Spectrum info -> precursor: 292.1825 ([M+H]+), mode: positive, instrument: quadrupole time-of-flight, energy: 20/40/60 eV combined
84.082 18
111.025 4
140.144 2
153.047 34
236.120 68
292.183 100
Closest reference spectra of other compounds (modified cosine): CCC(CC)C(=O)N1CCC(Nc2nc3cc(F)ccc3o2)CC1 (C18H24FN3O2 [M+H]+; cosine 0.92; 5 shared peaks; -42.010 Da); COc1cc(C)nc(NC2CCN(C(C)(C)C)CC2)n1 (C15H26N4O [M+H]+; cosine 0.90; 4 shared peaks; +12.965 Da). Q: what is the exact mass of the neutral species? 291.1747. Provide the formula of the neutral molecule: C16H22FN3O. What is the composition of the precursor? C16H23FN3O+. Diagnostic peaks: 84.082 = tetrahydropyridinium (piperidine type). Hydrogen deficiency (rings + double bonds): 7. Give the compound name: N-(1-tert-butylpiperidin-4-yl)-5-fluoro-1,3-benzoxazol-2-amine. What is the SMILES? CC(C)(C)N1CCC(Nc2nc3cc(F)ccc3o2)CC1.
